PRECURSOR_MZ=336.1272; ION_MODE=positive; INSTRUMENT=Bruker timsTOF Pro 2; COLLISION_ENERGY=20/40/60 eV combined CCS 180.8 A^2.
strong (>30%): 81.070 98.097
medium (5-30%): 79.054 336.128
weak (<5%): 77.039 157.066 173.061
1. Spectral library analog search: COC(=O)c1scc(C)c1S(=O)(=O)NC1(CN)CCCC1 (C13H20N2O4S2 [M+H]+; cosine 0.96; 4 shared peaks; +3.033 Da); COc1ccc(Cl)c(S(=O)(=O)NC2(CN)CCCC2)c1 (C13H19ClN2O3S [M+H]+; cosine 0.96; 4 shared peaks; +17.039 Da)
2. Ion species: [M+H]+
3. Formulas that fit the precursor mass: C17H21NO4S (+2.4 ppm), C15H24ClFNO2P (-5.4 ppm), C14H19F2NO6 (+5.6 ppm), C8H20F3N7S2 (+7.6 ppm); 60 CHNOPSFCl formulas within 10 ppm
4. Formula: C17H21NO4S
5. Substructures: alcohol, methoxy, sulfonamide, benzene ring
6. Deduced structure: COc1ccc(S(=O)(=O)NC2CCCCC2O)c2ccccc12
7. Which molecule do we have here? N-[(1S,2S)-2-hydroxycyclohexyl]-4-methoxynaphthalene-1-sulfonamide
